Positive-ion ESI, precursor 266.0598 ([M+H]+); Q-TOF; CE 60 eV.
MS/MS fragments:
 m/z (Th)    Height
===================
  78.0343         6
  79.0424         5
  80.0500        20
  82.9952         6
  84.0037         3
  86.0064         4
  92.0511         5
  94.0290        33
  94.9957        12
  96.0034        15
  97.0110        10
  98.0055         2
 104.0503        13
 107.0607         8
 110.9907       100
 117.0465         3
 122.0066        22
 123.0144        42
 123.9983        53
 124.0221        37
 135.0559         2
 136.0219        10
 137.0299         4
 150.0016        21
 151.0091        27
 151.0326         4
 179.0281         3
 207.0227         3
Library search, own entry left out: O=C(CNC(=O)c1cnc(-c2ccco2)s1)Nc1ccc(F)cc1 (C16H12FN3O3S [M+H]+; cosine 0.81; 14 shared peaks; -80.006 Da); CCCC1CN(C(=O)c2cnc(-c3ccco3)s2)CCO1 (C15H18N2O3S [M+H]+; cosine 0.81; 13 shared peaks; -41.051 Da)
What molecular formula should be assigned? C11H11N3O3S
Annotate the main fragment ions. 151.0091 C7H5NOS+; 124.0221 C6H6NS+; 123.0144 C6H5NS+
Identity: 2-{[2-(furan-2-yl)-1,3-thiazol-5-yl]formamido}-N-methylacetamide
Annotation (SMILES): c1nc(-c2ccco2)sc1C(=O)NCC(=O)NC
